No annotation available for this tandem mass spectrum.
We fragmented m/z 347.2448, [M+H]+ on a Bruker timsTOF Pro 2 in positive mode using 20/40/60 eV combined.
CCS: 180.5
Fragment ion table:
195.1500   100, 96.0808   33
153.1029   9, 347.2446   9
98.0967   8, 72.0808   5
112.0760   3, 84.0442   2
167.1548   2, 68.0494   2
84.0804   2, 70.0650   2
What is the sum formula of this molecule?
C19H30N4O2
Which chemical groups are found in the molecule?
lactam, tertiary amine, pyridine, pyrrolidine
What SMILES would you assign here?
CC(C)N1CCC(N2CCC(Oc3ccnc(CN(C)C)c3)C2)C1=O
